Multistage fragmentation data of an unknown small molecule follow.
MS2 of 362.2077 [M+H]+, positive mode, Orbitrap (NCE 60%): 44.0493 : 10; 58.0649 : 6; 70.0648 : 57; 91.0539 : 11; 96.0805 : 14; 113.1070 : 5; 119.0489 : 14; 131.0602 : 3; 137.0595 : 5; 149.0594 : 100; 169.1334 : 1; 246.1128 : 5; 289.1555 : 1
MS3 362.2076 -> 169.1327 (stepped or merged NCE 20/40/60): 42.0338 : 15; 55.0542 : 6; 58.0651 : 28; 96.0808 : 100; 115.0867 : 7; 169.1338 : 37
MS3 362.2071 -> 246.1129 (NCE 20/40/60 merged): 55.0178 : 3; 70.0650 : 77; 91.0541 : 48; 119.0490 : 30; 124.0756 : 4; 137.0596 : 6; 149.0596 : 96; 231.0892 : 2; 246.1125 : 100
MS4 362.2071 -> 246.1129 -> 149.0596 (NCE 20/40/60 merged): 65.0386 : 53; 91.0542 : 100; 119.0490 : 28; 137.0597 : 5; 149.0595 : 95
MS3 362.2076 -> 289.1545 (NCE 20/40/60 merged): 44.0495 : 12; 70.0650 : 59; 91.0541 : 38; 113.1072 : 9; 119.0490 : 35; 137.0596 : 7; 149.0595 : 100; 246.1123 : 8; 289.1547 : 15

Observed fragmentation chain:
C19H28N3O4+ -(C10H11NO3)-> C9H17N2O+
C19H28N3O4+ -(C5H12N2O)-> C14H16NO3+ -(C5H7NO)-> C9H9O2+
C19H28N3O4+ -(C3H7NO)-> C16H21N2O3+
{"formula": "C19H27N3O4", "smiles": "CC(C(=O)NC1CCN(CC(=O)N(C)C)CC1)c1ccc2c(c1)OCO2"}
